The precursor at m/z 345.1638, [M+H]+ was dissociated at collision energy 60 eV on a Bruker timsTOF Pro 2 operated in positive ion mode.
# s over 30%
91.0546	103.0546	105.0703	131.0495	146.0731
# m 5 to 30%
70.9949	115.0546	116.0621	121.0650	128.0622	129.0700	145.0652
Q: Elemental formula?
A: C19H24N2O2S
Q: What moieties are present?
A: amide, methoxy, benzene ring, thiazole
Q: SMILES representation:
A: CCc1nc(CN(C)C(=O)C2(c3ccc(C)c(OC)c3)CC2)cs1
